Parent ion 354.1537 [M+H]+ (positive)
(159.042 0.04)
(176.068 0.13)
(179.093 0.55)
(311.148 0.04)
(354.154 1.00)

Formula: C16H18F3N5O
Fragments: 179.093 C8H11N4O+, 176.068 C8H9F3N+, 159.042 C8H6F3+
Smiles: n1c(NC(=O)NCc2ccccc2C(F)(F)F)cc2n1CCN(C)C2
Instrument: Orbitrap ID-X
Collision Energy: NCE 20%
